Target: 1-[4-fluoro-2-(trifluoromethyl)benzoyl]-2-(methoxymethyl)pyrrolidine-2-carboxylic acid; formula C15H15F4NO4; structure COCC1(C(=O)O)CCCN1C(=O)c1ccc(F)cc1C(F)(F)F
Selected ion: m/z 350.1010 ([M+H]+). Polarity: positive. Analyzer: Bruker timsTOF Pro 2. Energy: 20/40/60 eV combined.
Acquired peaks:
Dominant: 163.017 / 191.012 / 318.075. Intermediate: 114.092 / 304.096 / 350.101. Minor: 82.065.
